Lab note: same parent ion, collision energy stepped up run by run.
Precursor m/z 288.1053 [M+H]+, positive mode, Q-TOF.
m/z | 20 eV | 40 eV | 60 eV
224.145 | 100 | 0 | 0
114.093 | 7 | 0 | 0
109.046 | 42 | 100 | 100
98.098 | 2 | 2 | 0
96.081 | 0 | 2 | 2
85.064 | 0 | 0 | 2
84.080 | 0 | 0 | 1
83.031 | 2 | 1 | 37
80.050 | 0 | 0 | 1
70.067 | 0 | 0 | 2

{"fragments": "109.046 C7H6F+", "formula": "C13H18FNO3S", "smiles": "O=S(=O)(Cc1cccc(F)c1)N1CCCC(CO)C1"}
